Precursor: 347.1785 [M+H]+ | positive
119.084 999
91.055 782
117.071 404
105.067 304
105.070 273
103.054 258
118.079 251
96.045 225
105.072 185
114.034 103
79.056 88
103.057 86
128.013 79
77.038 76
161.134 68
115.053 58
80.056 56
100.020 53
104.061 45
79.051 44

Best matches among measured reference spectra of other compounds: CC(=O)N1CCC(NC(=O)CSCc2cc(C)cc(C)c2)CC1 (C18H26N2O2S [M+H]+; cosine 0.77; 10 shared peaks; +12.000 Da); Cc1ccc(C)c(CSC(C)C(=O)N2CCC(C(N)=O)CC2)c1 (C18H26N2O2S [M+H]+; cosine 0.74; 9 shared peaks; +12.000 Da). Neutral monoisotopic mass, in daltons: 346.1715. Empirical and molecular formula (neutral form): C19H26N2O2S. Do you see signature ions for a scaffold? 91.055 = benzyl/tropylium, 77.038 = phenyl. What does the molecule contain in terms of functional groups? amide, thioether, benzene ring. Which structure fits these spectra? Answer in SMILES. Cc1cc(CSCC(=O)NC(C)c2ccc(CC(C)C)cc2)on1. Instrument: Bruker timsTOF Pro 2. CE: 60 eV. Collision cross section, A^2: 192.5.
